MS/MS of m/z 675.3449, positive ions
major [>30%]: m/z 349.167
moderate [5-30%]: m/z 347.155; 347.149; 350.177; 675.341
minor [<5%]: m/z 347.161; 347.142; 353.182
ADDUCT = [2M+Na]+
FORMULA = C15H26N4O2S
FRAGMENTS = 349.167 C15H26N4NaO2S+
INSTRUMENT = Bruker timsTOF Pro 2
COLLISION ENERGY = 20 eV
CCS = 259.2
